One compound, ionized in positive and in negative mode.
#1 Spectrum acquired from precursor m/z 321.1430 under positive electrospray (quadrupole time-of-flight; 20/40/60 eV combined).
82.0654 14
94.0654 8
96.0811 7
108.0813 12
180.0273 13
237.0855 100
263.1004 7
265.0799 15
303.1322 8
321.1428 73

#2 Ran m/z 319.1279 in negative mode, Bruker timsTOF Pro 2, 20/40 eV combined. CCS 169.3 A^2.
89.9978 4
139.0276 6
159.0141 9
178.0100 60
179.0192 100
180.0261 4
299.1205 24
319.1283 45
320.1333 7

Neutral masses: 320.1357 from 321.1430 as [M+H]+; 320.1352 from 319.1279 as [M-H]-.
1. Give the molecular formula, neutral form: C14H19F3N2O3
2. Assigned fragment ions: from the [M-H]- precursor, 299.1205 C14H17F2N2O3-; 159.0141 C6H3F2NO2-; 89.9978 C5NO-
3. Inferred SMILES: CC1CN(C2CC(=O)N(CC(F)(F)F)C2=O)CC(C2CC2)O1
